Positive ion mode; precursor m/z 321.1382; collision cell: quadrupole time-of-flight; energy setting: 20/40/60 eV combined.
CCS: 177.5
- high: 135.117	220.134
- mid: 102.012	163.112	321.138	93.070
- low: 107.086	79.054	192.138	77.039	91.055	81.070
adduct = [M+H]+
candidate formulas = C16H26Cl2O2 (-0.2 ppm), C15H20N4O2S (+0.7 ppm), C9H20ClF3N6O (-9.4 ppm); 47 CHNOPSFCl formulas within 10 ppm
formula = C15H20N4O2S
smiles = O=C(CNC(=O)C12CC3CC(CC(C3)C1)C2)Nc1nncs1
name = 2-[(adamantan-1-yl)formamido]-N-(1,3,4-thiadiazol-2-yl)acetamide
